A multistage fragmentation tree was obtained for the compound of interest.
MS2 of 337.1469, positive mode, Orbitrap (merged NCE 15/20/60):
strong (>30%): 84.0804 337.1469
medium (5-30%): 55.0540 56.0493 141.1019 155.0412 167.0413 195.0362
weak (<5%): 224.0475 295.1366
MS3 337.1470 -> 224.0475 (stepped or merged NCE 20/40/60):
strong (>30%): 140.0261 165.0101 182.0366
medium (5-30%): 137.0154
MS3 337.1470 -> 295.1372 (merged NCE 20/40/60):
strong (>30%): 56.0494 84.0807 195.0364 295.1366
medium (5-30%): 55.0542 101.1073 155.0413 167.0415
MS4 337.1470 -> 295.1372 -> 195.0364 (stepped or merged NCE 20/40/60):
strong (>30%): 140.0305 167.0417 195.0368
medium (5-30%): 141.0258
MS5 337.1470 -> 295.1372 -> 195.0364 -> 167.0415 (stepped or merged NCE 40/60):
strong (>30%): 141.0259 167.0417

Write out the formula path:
C16H19F2N4O2+ -(C2H2O)-> C14H17F2N4O+ -(C5H12N2)-> C9H5F2N2O+ -(CO)-> C8H5F2N2+
1. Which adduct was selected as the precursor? [M+H]+
2. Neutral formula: C16H18F2N4O2
3. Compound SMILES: CC(=O)N1CCC(NC(=O)Cn2cnc3cc(F)c(F)cc32)CC1
